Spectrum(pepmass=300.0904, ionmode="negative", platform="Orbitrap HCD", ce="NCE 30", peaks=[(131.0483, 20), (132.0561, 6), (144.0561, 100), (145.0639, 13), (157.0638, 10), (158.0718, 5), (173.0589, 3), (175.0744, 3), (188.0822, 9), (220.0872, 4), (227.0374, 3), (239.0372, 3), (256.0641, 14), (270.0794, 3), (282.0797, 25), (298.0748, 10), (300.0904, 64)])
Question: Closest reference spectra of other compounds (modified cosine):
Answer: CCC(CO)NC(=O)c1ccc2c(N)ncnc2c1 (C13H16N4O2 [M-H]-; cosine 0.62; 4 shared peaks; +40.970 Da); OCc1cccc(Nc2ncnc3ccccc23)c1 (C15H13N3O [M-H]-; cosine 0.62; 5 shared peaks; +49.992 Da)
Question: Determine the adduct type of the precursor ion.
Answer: [M-H]-
Question: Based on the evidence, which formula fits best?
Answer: C16H16ClN3O
Question: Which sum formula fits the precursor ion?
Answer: C16H15ClN3O-
Question: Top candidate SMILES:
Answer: OCCNc1nc2ccccc2n1Cc1cccc(Cl)c1
